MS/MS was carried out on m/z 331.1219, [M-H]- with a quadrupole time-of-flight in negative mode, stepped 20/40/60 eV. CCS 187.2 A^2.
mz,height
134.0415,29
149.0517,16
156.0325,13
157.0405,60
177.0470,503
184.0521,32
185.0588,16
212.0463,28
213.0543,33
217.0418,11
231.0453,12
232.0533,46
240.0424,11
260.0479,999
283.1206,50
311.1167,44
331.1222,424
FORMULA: C16H17FN4O3
RDBE: 10
GROUPS: amide; urea; benzene ring; pyrrolidine; aryl fluoride
SMILES: O=C(CNC(=O)N1CCCC1)Nc1nc(-c2ccccc2F)co1
NAME: N-[4-(2-fluorophenyl)-1,3-oxazol-2-yl]-2-[(pyrrolidine-1-carbonyl)amino]acetamide
